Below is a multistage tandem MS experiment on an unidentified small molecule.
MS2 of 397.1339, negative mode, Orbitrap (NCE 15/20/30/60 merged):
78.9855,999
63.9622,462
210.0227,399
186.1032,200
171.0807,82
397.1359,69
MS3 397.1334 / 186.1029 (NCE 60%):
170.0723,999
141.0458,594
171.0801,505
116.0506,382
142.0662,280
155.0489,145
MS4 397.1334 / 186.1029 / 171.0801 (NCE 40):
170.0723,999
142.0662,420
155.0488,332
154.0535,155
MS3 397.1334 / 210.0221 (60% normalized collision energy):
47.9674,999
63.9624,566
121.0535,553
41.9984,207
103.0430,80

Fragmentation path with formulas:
C20H21N4O3S-, minus C9H9NO3S gives C11H12N3-, minus CH3 gives C10H9N3-
C20H21N4O3S-, minus C11H13N3 gives C9H8NO3S-
adduct: [M-H]-
formula: C20H22N4O3S
smiles: c1(NC(=O)Nc2ccc(CS(C)(=O)=O)cc2)c(-c2ccccc2)c(C)nn1C
